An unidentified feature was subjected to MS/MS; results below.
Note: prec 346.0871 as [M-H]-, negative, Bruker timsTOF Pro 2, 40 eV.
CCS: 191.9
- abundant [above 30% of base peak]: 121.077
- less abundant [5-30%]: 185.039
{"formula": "C16H17N3O4S", "groups": "carboxylic acid, aniline nitrogen, sulfonamide, benzene ring, pyrazole", "smiles": "Cn1nc(C2CC2)cc1S(=O)(=O)N1c2ccccc2CC1C(=O)O"}
